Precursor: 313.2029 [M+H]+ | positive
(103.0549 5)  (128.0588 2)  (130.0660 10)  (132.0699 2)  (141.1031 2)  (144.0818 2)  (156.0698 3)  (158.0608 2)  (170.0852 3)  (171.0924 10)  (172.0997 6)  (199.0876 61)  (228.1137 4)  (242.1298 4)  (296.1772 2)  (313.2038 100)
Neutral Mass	312.1950
Candidate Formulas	C18H24N4O (+2.0 ppm), C14H29FO6 (+2.6 ppm), C17H28O5 (+6.2 ppm), C15H30F2O2S (+6.9 ppm); 20 CHNOPSFCl formulas within 10 ppm
Formula	C18H24N4O
Precursor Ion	C18H25N4O+
Fragments	242.1298 C14H16N3O+; 199.0876 C12H11N2O+; 172.0997 C11H12N2+; 171.0924 C11H11N2+; 130.0660 C9H8N+
Smiles	Cc1cc(C)n(-c2ccc(C(=O)N3CCNC(C)(C)C3)cc2)n1
Name	1-[4-(3,5-dimethyl-1H-pyrazol-1-yl)benzoyl]-3,3-dimethylpiperazine
Instrument	Bruker timsTOF Pro 2
Collision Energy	stepped 20/40/60 eV
Ccs	186.3
